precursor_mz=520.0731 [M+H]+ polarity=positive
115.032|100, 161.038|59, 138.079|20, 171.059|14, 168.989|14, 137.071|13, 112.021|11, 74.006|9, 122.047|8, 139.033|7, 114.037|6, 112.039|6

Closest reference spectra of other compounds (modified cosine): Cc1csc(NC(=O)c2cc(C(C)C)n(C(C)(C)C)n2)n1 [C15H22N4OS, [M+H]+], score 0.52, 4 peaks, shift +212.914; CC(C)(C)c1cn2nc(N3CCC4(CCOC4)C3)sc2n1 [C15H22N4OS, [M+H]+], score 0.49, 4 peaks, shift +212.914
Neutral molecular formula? C16H21N7O7S3
Peak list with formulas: 161.038 C5H9N2O2S+; 122.047 C6H6N2O+; 115.032 C4H7N2S+; 112.021 C5H6NS+; 74.006 C2H4NS+
Present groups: carboxylic acid, amide, lactam, methoxy, primary amine, thioether
What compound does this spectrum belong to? Cefminox
Structure, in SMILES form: COC1(NC(=O)CSCC(N)C(=O)O)C(=O)N2C(C(=O)O)=C(CSc3nnnn3C)CSC21
Which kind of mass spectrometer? Orbitrap ID-X
Which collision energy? NCE 60%
